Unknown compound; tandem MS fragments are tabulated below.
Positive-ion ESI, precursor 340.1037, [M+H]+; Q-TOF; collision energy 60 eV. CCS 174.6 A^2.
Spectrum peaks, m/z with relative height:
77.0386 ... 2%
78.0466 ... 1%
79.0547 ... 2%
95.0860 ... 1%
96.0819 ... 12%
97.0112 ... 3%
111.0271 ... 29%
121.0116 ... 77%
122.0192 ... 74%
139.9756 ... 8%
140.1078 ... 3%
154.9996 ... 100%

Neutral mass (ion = [M+H]+): 340.1037 - 1.0073 = 339.0964 Da.
Neutral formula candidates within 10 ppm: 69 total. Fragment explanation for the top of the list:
C12H18FNO9 -0.4 ppm, 100%
C16H21NO3S2 +0.4 ppm, 100%
C13H17ClF3N3O2 +0.8 ppm, 100%
C12H17F3N3O3P +1.4 ppm, 100%
C13H14FN5O5 -4.3 ppm, 100%
Fragments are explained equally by C16H21NO3S2 and C12H18FNO9; identified formula C16H21NO3S2 (+0.4 ppm, RDBE 7).
Peak-by-peak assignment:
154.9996 C7H7S2+, loss of C9H15NO3
139.9756 C6H4S2+, loss of C10H18NO3
122.0192 C7H6S+, loss of C9H16NO3S
121.0116 C7H5S+, loss of C9H17NO3S
111.0271 C6H7S+, loss of C10H15NO3S
97.0112 C5H5S+, loss of C11H17NO3S
96.0819 C6H10N+, loss of C10H12O3S2
For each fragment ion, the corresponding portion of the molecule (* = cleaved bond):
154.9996 *C1SCCc2sccc21
139.9756 *SCCc1sccc1*
111.0271 *CCc1sccc1*
97.0112 *Cc1sccc1*
Note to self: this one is O=C(C1SCCc2sccc21)N1CCCC(CCC(=O)O)C1, C16H21NO3S2.
